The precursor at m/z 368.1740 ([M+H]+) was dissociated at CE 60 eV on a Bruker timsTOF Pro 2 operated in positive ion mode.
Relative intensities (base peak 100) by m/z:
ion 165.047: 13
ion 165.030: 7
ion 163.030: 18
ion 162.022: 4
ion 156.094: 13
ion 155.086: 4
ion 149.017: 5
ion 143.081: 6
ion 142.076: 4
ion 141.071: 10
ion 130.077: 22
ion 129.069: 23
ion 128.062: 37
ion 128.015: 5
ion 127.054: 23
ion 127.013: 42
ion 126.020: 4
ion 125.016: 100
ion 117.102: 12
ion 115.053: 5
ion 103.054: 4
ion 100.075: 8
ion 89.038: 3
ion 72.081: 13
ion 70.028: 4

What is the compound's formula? C18H26ClN3O3
Putative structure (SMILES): CCNC(=O)C(C)NC(=O)NCC1(c2cccc(Cl)c2)CCOCC1
